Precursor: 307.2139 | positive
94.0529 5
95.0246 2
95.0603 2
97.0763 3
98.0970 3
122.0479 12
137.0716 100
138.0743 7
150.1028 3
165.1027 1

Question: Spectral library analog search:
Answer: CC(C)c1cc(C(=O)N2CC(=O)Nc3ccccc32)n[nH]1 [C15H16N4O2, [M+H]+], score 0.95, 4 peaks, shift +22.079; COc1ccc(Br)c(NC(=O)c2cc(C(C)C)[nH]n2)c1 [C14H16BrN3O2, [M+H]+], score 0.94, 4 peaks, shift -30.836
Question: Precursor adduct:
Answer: [M+H]+
Question: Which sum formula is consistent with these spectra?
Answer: C16H26N4O2
Question: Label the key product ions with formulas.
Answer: 137.0716 C7H9N2O+, 122.0479 C6H6N2O+, 98.0970 C6H12N+, 94.0529 C5H6N2+
Question: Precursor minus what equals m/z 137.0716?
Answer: C9H18N2O
Question: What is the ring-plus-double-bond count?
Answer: 6
Question: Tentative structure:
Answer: CCn1nc(C(C)C)cc1C(=O)N(C)C1(C(N)=O)CCCC1
Question: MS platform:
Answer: Bruker timsTOF Pro 2
Question: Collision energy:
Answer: 60 eV
